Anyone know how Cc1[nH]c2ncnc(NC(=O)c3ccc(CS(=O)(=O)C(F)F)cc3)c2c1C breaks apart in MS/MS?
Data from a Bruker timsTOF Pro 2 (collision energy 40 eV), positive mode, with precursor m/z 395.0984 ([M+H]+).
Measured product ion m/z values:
peak_mz Height Annotation
90.0466 9.6
118.0416 50.4
146.0716 13.1 C8H8N3+
162.0904 90.7
164.0832 7.9
252.1374 24.9 C15H16N4+
262.1213 15.5
280.1322 100.0 C16H16N4O+
Collision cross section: 194.1
